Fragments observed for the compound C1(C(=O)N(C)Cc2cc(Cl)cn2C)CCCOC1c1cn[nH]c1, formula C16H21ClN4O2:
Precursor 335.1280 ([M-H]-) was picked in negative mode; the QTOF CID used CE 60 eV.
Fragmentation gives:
BIG PEAKS: m/z 95.0256 [C4H3N2O-]
MID-SIZE PEAKS: m/z 114.0107 [C5H5ClN-],105.0453 [C6H5N2-]
SMALL PEAKS: m/z 119.0606 [C7H7N2-],68.0144 [C3H2NO-],161.0627
Ion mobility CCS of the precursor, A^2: 180.2
